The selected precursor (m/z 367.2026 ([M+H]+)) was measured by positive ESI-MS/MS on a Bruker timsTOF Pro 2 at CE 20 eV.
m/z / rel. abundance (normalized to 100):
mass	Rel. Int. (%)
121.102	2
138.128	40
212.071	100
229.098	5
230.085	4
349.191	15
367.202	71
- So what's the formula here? C22H26N2O3
- SMILES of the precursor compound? O=C(c1cccc(OCc2cccnc2)c1)N1CCC(O)C2CCCCC21
- Chemical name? 1-{3-[(pyridin-3-yl)methoxy]benzoyl}-decahydroquinolin-4-ol
